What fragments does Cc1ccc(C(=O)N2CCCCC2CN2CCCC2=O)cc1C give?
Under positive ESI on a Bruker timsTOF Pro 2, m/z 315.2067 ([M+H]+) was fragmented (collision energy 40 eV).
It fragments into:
strong (>30%): 133.065 165.139 105.070
medium (5-30%): 230.155
weak (<5%): 79.054 77.039 103.055
